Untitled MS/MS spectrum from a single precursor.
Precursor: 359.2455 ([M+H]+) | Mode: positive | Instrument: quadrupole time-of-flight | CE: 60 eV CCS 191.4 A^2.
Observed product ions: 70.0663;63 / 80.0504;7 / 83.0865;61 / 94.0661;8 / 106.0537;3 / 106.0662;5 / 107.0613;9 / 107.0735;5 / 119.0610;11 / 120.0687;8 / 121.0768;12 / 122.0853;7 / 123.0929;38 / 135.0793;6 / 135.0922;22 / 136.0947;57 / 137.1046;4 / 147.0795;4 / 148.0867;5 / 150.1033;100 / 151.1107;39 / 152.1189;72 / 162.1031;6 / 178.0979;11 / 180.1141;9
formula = C20H30N4O2
smiles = CN(C)c1cc(CNC(=O)C2CCCN2C(=O)C2CCCCC2)ccn1
